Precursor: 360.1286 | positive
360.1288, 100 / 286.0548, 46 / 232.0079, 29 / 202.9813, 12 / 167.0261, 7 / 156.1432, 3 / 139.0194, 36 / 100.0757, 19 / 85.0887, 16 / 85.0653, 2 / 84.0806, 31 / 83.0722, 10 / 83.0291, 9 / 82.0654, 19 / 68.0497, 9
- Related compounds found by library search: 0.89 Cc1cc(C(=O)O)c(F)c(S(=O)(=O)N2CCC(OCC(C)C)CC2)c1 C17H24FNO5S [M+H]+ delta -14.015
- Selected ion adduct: [M+H]+
- Formula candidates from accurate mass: C19H22ClN3S (-2.7 ppm), C16H22FNO5S (+2.9 ppm), C15H23FN3O2PS (-5.4 ppm), C11H17N7O7 (+6.6 ppm), C13H18FN5O6 (-7.8 ppm); 81 CHNOPSFCl formulas within 10 ppm
- What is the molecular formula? C16H22FNO5S
- Diagnostic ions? 84.0806 = tetrahydropyridinium (piperidine type)
- Which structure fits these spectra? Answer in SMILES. CC(C)COC1CCN(S(=O)(=O)c2ccc(C(=O)O)c(F)c2)CC1
- Instrument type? Bruker timsTOF Pro 2
- Energy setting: 20/40/60 eV combined
- CCS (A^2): 182.3
